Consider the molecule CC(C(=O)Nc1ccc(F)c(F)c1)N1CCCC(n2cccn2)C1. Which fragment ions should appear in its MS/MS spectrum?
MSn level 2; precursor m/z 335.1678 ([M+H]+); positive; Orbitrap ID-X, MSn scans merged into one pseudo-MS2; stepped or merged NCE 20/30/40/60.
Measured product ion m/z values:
Large [> 30 %]: 110.0964 [C7H12N+] 267.1304 [C14H17F2N2O+] | Medium [5–30 %]: 112.0756 [C6H10NO+] 42.0339 [C2H4N+] 138.0913 [C8H12NO+] 84.0807 [C5H10N+] 82.0651 [C5H8N+] 56.0495 [C3H6N+]
